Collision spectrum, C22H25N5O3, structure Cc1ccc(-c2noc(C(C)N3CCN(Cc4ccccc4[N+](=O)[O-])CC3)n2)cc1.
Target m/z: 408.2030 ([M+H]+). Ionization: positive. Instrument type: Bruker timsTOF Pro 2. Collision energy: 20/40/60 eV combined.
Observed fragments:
                mz Relative intensity                ion
           97.0764                  5            C5H9N2+
          100.0758                  3
          112.0999                  9           C6H12N2+
          131.0611                  4            C8H7N2+
          136.0397                  6           C7H6NO2+
          214.1344                 23          C13H16N3+
          248.1404                100        C13H18N3O2+
          408.2031                  5        C22H26N5O3+
Collision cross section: 203.7
